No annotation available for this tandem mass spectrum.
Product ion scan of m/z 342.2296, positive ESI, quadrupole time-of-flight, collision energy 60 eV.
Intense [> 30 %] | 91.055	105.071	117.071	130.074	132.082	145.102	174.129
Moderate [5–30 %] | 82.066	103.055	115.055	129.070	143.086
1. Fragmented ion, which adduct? [M+H]+
2. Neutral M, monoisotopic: 341.2216
3. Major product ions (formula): 174.129 C12H16N+, 145.102 C11H13+, 132.082 C9H10N+, 117.071 C9H9+, 91.055 C7H7+
4. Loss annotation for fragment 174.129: C7H12N4O
5. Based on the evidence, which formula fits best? C19H27N5O
6. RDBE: 9
7. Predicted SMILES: CC1(c2ccccc2)CCN(Cc2nnnn2CC2CCOCC2)C1
